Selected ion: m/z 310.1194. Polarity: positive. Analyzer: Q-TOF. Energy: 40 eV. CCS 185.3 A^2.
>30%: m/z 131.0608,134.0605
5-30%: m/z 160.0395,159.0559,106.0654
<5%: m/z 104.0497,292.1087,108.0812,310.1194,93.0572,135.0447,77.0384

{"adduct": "[M+H]+", "formula": "C17H15N3O3", "smiles": "Cc1cc(NC(=O)Cc2c[nH]c3ncccc23)ccc1C(=O)O", "name": "2-methyl-4-(2-{1H-pyrrolo[2,3-b]pyridin-3-yl}acetamido)benzoic acid"}
